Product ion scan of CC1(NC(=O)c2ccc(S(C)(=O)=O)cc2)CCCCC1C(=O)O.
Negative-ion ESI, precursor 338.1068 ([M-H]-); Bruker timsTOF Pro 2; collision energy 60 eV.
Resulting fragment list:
major (>30%) | 155.0173 [C7H7O2S-]	139.9940 [C6H4O2S-]	78.9861 [CH3O2S-]
moderate (5-30%) | 76.0327 [C6H4-]	63.9626 [O2S-]
CCS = 184.7
